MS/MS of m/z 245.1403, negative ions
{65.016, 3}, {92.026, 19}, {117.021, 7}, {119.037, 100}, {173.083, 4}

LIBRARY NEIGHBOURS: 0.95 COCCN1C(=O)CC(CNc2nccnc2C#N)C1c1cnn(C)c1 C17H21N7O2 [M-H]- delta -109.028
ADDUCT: [M-H]-
NEUTRAL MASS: 246.1481
FORMULA: C13H18N4O
GROUPS: alcohol, nitrile
SMILES: CC(C)C(O)C1(CNc2cnc(C#N)cn2)CC1
INSTRUMENT: Bruker timsTOF Pro 2
COLLISION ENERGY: 40 eV
CCS: 160.2
